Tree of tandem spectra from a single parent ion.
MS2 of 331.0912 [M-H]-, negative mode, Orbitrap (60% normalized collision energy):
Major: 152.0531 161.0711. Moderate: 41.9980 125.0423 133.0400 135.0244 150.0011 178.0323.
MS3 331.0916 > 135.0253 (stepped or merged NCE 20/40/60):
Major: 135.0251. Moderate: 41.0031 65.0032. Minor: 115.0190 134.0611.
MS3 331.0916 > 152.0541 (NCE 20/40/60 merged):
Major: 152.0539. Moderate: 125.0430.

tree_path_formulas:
C17H16FN2O2S- -(C9H12N2OS)-> C8H4FO-
C17H16FN2O2S- -(C9H6FNO2)-> C8H10NS-
FORMULA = C17H17FN2O2S
SMILES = NC(=O)c1c(NC(=O)Cc2ccc(F)cc2)sc2c1CCCC2
